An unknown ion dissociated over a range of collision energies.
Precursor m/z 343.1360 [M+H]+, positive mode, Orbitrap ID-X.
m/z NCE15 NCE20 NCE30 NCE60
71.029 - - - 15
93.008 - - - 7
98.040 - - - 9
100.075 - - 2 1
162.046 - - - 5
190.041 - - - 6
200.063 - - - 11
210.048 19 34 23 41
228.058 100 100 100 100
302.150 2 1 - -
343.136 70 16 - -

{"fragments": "228.058 C12H7FN3O+; 210.048 C9H6F2N3O+", "formula": "C18H16F2N4O", "smiles": "Cc1cc(C(F)F)n2ncc(C(=O)N3CCc4ccccc4C3)c2n1"}
